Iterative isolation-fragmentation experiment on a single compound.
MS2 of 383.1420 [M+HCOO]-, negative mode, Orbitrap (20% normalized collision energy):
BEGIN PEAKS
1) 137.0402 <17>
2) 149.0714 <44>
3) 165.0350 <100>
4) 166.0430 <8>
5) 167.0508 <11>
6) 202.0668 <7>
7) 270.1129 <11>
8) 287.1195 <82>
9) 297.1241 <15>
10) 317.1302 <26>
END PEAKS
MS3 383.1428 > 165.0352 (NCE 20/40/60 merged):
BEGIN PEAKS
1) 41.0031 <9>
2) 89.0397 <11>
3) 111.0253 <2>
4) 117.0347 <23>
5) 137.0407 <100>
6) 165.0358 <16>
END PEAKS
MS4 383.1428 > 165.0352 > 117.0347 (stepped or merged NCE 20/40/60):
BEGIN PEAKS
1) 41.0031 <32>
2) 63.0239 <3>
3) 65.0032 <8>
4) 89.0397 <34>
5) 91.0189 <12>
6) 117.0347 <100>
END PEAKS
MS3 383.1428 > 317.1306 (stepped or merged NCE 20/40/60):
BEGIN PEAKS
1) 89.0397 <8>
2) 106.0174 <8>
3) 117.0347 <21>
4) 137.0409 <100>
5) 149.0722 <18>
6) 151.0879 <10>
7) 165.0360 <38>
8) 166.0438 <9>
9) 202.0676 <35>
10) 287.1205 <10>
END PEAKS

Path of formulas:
C18H21F2N2O5- -(CH3FO2)-> C17H18FN2O3-
FORMULA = C17H20F2N2O3
SMILES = CC(C)N1C(=O)CCC1C(=O)NC1(c2c(F)cccc2F)COC1
